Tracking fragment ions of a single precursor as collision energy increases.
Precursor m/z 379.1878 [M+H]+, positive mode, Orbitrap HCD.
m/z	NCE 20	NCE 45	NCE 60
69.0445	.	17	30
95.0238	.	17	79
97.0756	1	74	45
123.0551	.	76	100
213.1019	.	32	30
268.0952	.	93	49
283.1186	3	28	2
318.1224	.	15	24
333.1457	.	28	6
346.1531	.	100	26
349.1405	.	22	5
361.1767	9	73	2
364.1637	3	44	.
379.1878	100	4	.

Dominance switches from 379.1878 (C20H23N6O2+) to 123.0551 (C6H7N2O+) across the collision energy range.
1. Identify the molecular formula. C20H22N6O2
2. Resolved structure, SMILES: CCn1nccc1C(=O)Nc1cc(-c2cc3c(OC)cccc3n2CC)[nH]n1
